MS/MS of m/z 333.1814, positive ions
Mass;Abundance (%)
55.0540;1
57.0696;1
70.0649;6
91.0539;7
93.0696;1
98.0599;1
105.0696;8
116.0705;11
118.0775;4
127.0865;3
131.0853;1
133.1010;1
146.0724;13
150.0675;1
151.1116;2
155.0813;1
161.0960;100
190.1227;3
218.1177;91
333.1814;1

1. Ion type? [M+H]+
2. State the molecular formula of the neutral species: C18H24N2O4
3. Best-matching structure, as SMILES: CC(C)(C)c1ccc(C(=O)NCC(=O)NC(C(=O)O)C2CC2)cc1
4. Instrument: Orbitrap ID-X
5. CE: NCE 15/20/60 merged
